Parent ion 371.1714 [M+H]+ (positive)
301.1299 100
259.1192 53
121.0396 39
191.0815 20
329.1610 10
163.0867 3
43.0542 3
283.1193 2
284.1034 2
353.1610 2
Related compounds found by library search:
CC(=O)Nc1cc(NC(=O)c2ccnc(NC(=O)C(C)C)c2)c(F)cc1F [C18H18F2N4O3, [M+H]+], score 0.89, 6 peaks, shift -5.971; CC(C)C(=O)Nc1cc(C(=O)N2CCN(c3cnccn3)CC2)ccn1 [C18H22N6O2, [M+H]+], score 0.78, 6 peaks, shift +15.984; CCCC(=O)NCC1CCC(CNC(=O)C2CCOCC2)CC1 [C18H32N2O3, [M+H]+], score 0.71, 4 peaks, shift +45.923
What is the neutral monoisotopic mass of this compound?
370.1641
Give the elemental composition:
C19H22N4O4
Precursor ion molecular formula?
C19H23N4O4+
Candidate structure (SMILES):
COc1ccc(NC(C)=O)cc1NC(=O)c1ccnc(NC(=O)C(C)C)c1
Instrument:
Orbitrap ID-X
CE:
30% (normalized)
